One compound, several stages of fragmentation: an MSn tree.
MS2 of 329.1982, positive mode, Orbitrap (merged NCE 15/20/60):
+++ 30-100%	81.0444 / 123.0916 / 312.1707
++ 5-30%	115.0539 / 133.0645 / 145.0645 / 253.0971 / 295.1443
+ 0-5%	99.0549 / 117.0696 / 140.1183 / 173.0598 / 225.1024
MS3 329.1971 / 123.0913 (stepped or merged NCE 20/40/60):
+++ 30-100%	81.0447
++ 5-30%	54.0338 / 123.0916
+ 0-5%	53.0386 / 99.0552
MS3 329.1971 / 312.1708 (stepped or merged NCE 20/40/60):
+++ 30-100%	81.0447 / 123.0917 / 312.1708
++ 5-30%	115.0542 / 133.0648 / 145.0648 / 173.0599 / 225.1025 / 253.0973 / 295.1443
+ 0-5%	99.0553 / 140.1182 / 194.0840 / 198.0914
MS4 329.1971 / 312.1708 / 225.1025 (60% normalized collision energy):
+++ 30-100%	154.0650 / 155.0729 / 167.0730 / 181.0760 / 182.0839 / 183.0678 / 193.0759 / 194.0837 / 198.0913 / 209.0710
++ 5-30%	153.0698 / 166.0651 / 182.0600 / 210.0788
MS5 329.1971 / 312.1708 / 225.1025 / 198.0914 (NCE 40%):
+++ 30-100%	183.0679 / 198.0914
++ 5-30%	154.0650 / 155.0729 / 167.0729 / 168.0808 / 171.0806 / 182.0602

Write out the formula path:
C18H25N4O2+, minus C11H14N2O2 gives C7H11N2+
C18H25N4O2+, minus H3N gives C18H22N3O2+
{"adduct": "[M+H]+", "formula": "C18H24N4O2", "smiles": "COc1cccc2c1CCC2(N)C(=O)NCc1ccn(C(C)C)n1"}
